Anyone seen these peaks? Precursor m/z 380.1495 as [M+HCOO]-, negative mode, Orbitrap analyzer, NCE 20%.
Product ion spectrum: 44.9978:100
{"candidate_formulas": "C16H22ClN5O (0.0 ppm), C10H23F2N3O7 (+2.7 ppm), C13H23ClFN5O2 (-3.4 ppm); 23 CHNOPSFCl formulas within 5 ppm", "formula": "C16H22ClN5O", "smiles": "Cc1ccc(CNC(=O)NCC(C)(C)C)c(-n2cc(Cl)cn2)n1"}
